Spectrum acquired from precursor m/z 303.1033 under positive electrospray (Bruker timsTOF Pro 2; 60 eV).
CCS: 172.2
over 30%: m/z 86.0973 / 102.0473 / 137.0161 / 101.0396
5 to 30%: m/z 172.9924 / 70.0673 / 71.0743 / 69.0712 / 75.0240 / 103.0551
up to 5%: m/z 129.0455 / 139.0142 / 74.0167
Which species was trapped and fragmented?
[M+H]+
Formula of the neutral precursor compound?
C14H20Cl2N2O
Molecular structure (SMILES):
CC(NC(=O)C(N)C(C)(C)C)c1cccc(Cl)c1Cl
What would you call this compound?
(2S)-2-amino-N-[1-(2,3-dichlorophenyl)ethyl]-3,3-dimethylbutanamide
